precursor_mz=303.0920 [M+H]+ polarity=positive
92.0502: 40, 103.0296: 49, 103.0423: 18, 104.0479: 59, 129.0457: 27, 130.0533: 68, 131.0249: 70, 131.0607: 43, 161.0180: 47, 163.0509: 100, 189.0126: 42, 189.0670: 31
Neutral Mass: 302.0837
Formula: C14H14N4O2S
Fragments: 189.0670 C10H9N2O2+; 189.0126 C9H5N2OS+; 163.0509 C8H7N2O2+; 161.0180 C8H5N2S+; 131.0607 C8H7N2+; 131.0249 C7H3N2O+; 130.0533 C8H6N2+; 129.0457 C8H5N2+
Name: methyl 2-{[(1-methyl-1H-imidazol-2-yl)sulfanyl]methyl}imidazo[1,2-a]pyridine-8-carboxylate
Smiles: COC(=O)c1cccn2cc(CSc3nccn3C)nc12
Instrument: Bruker timsTOF Pro 2
Collision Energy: 60 eV
Ccs: 161.6
